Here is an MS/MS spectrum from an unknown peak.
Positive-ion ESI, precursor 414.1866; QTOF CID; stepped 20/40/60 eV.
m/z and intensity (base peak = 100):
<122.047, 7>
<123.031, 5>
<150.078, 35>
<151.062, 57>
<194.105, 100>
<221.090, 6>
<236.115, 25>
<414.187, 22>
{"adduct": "[M+H]+", "formula": "C17H22F3N7O2", "groups": "amide, aniline nitrogen, morpholine, pyrazole, trifluoromethyl", "smiles": "Cc1nn(CC(F)(F)F)c(C)c1C1COCCN1C(=O)c1nc2n(n1)CCCN2"}
